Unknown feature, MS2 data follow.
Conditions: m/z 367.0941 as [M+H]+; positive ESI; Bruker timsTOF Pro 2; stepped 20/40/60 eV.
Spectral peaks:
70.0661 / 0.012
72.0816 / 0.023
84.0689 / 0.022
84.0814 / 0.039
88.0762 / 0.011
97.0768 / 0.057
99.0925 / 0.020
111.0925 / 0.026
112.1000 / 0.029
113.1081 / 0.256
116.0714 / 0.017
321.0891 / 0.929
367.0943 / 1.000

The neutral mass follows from [M+H]+ as 367.0941 - 1.0073 = 366.0868 Da.
Mass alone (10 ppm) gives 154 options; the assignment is C14H17F3N2O4S, error +1.9 ppm, RDBE 6.
Here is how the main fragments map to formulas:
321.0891 C13H16F3N2O2S+, loss of formic acid (or H2O + CO) (CH2O2)
113.1081 C6H13N2+, loss of C8H5F3O4S
97.0768 C5H9N2+, loss of C9H9F3O4S
84.0814 C5H10N+, loss of C9H8F3NO4S
Fragment-to-structure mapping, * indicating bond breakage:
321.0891 *C(C)N1CCN(S(=O)(=O)c2ccc(C(F)(F)F)cc2)CC1
113.1081 *C(C)N1CCN(*)CC1
It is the C14H17F3N2O4S compound drawn as CC(C(=O)O)N1CCN(S(=O)(=O)c2ccc(C(F)(F)F)cc2)CC1.
Similar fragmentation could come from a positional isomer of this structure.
